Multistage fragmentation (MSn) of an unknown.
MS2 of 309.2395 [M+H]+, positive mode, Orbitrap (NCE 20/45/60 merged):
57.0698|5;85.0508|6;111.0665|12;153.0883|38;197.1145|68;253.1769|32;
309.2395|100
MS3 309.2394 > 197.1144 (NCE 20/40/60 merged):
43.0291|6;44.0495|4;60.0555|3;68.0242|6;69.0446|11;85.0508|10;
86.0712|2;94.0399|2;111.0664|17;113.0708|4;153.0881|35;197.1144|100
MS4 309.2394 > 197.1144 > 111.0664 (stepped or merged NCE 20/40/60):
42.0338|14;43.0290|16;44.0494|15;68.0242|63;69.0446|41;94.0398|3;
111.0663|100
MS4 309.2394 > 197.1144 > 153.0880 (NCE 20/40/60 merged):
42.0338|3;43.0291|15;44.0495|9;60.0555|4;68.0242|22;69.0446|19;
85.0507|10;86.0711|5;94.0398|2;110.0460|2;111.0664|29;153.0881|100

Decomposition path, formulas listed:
C15H29N6O+ -(C8H16)-> C7H13N6O+ -(C2H4O)-> C5H9N6+
FORMULA: C15H28N6O
SMILES: CCC(C)Nc1nc(NC(C)(C)C)nc(N2CCOCC2)n1
